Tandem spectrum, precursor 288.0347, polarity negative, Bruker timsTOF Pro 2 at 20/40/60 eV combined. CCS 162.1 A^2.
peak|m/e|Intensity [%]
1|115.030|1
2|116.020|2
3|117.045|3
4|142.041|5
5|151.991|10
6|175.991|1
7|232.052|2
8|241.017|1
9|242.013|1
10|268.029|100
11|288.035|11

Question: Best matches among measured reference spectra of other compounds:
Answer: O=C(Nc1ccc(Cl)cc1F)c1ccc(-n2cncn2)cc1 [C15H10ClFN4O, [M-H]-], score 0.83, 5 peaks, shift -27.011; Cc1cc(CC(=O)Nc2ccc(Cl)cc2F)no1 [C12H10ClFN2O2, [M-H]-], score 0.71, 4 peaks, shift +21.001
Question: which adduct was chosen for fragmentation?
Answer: [M-H]-
Question: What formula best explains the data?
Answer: C14H9ClFN3O
Question: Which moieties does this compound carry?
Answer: amide; benzene ring; pyridine; imidazole; aryl fluoride; aryl chloride
Question: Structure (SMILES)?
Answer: O=C(Nc1cc(Cl)ccc1F)c1ccc2nccn2c1
